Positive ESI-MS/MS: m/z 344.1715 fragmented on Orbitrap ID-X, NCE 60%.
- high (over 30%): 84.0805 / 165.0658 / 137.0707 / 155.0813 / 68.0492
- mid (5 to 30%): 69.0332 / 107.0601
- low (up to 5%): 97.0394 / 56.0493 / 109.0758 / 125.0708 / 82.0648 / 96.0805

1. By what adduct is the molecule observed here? [M+H]+
2. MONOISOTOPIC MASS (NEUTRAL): 343.1644
3. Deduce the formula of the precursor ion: C17H22N5O3+
4. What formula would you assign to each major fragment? 165.0658 C8H9N2O2+, 137.0707 C7H9N2O+, 84.0805 C5H10N+
5. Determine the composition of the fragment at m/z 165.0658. C8H9N2O2+
6. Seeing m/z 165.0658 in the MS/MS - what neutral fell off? C9H13N3O
7. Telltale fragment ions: 84.0805 = tetrahydropyridinium (piperidine type)
8. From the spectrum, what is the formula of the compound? C17H21N5O3
9. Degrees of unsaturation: 10
10. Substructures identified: amide; piperidine; pyrimidine
11. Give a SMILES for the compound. n1(CC(=O)N2CCCC(Oc3ncccn3)C2)cnc(C)c(C)c1=O
